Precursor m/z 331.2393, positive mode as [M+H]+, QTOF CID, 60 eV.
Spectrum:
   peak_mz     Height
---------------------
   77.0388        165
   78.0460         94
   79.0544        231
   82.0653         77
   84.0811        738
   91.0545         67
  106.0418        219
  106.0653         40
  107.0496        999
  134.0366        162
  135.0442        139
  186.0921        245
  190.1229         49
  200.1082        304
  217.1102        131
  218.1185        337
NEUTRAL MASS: 330.2307
PRECURSOR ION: C20H31N2O2+
FRAGMENTS: 218.1185 C13H16NO2+, 200.1082 C13H14NO+, 186.0921 C12H12NO+, 107.0496 C7H7O+, 106.0418 C7H6O+, 84.0811 C5H10N+, 79.0544 C6H7+, 77.0388 C6H5+
DIAGNOSTIC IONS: 77.0388 = phenyl
FORMULA: C20H30N2O2
RDBE: 7
GROUPS: amide; tertiary amine; benzene ring; pyrrolidine
SMILES: CC(C)Oc1ccccc1CC(=O)N1CCCC1CN1CCCC1
NAME: 2-[2-(propan-2-yloxy)phenyl]-1-{2-[(pyrrolidin-1-yl)methyl]pyrrolidin-1-yl}ethan-1-one
